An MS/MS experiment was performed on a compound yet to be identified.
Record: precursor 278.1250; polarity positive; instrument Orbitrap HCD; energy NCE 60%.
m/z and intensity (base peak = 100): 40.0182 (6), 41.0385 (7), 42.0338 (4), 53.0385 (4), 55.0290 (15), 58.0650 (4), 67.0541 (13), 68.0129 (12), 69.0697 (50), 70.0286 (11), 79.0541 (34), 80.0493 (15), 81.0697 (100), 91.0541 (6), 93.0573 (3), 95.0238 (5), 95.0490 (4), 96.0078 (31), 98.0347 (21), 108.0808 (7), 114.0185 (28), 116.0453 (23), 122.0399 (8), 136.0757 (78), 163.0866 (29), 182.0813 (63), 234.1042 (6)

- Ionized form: [M+H]+
- Assign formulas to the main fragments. 163.0866 C9H11N2O+; 136.0757 C8H10NO+; 98.0347 C3H4N3O+; 96.0078 C4H2NO2+; 69.0697 C5H9+
- Which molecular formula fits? C12H15N5O3
- Structural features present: amide
- Please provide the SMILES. O=C(NCc1nc(=O)[nH][nH]1)c1coc(C2CCCC2)n1
